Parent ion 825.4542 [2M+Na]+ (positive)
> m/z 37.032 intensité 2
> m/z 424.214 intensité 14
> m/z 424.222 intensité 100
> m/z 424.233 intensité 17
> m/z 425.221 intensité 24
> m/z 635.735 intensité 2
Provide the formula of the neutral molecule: C22H31N3O4. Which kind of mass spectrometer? Bruker timsTOF Pro 2. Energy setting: 20 eV. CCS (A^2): 280.7.
